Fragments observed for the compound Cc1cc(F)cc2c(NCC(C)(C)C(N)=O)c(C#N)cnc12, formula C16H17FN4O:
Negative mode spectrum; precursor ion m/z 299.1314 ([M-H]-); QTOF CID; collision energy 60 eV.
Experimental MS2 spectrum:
[200.063, 999][C11H7FN3-] [199.056, 632] [165.046, 136][C11H5N2-] [180.056, 47][C11H6N3-] [185.050, 46][C11H6FN2-] [159.035, 37] [198.048, 36][C11H5FN3-] [185.038, 33] [212.061, 32] [180.060, 32]
Ion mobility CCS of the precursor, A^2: 170.2
